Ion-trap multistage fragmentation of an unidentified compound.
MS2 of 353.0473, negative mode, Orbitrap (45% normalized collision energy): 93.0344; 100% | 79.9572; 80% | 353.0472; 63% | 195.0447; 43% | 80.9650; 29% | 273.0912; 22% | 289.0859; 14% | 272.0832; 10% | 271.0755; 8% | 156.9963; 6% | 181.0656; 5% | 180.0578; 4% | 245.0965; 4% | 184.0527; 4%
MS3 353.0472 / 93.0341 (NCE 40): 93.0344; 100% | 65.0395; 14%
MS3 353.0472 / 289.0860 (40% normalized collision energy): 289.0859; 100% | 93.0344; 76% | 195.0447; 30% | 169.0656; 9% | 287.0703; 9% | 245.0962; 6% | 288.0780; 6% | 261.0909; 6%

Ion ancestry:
C19H13O5S-, minus C13H8O4S gives C6H5O-
ADDUCT	[M-H]-
FORMULA	C19H14O5S
SMILES	c1cc(O)ccc1C(=C1C=CC(=O)C=C1)c1ccccc1S(=O)(=O)O
